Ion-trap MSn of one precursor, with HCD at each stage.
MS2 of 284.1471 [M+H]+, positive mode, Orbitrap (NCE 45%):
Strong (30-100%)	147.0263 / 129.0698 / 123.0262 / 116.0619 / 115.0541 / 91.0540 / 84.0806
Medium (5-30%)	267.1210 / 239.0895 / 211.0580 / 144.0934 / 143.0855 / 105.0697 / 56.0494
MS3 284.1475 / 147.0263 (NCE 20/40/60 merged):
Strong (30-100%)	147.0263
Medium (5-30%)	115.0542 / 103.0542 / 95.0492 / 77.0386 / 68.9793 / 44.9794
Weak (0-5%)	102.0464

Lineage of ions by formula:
C18H22NS+, minus C9H15N gives C9H7S+
1. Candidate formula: C18H21NS
2. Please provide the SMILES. Cc1ccc(Sc2ccccc2C2CCNCC2)cc1
3. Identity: Tedatioxetine
